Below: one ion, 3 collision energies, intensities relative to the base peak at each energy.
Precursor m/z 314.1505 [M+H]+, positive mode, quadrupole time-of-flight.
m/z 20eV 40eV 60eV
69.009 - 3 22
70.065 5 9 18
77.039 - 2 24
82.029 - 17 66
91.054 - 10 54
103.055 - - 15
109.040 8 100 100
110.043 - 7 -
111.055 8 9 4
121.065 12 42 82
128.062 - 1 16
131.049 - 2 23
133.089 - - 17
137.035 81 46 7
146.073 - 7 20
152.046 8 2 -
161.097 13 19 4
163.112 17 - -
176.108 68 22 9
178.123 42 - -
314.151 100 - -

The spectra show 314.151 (C17H20N3O3+) as the strongest signal at low energy, with 109.040 (C5H5N2O+) taking its place at high energy.
{"formula": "C17H19N3O3", "name": "1-{2-[2-(4-methoxyphenyl)pyrrolidin-1-yl]-2-oxoethyl}-1,2-dihydropyrimidin-2-one", "smiles": "n1(CC(=O)N2CCCC2c2ccc(OC)cc2)cccnc1=O"}
